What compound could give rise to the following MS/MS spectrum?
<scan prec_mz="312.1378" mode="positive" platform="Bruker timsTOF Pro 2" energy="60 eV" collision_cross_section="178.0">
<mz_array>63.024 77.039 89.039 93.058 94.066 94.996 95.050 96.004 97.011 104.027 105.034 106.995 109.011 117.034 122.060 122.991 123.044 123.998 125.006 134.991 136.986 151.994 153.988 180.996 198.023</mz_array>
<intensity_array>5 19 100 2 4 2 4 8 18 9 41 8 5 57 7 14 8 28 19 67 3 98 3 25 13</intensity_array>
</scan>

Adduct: [M+H]+
Neutral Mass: 311.1304
Precursor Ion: C14H22N3O3S+
Fragments: 134.991 C7H3OS+, 117.034 C8H5O+, 89.039 C7H5+
Diagnostic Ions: 105.034 = benzoyl; 77.039 = phenyl
Formula: C14H21N3O3S
Rdbe: 6
Groups: amide, secondary amine, sulfonamide, benzene ring, piperidine
Smiles: CNC1CCCN(C(=O)c2ccc(C)c(S(N)(=O)=O)c2)C1
Name: 2-methyl-5-[3-(methylamino)piperidine-1-carbonyl]benzene-1-sulfonamide
